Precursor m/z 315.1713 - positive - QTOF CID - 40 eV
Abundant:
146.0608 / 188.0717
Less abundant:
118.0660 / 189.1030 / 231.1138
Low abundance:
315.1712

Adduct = [M+H]+
Formula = C18H22N2O3
Smiles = CC(=O)N1CCc2cc(C(=O)N3CCOCC3C3CC3)ccc21
